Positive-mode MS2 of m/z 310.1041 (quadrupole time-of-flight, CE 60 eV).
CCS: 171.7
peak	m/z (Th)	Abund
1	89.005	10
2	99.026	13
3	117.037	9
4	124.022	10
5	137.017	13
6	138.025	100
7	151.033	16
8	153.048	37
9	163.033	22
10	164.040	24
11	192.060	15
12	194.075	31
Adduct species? [M+H]+
What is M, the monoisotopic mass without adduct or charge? 309.0970
Write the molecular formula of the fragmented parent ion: C14H20N3OS2+
Major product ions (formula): 194.075 C9H12N3S+; 192.060 C9H10N3S+; 164.040 C8H8N2S+; 163.033 C8H7N2S+; 151.033 C7H7N2S+
Peak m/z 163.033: C8H7N2S+
How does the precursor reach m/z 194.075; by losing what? C5H8OS
Formula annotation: C14H19N3OS2
Total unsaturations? 7
Structural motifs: aniline nitrogen; thiophene; pyrimidine
Resolved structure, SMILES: Cc1nc(N(C)C2CCS(=O)CC2)c2c(C)csc2n1
